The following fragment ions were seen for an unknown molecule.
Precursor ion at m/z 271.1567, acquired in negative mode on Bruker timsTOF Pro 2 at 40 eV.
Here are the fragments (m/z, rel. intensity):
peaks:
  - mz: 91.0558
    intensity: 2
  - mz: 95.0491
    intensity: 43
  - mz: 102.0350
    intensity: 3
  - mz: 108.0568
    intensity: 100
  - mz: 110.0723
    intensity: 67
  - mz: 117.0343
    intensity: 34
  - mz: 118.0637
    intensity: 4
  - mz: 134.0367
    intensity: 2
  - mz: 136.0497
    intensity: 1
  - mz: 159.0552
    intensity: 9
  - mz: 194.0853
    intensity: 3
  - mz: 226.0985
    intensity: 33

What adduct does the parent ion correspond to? [M-H]-. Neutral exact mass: 272.1637. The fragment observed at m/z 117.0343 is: C8H5O-. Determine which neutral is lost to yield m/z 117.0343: C7H14N4. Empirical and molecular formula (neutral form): C15H20N4O. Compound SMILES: Cc1cc(NC(=O)C(c2ccccc2)N(C)C)n(C)n1.
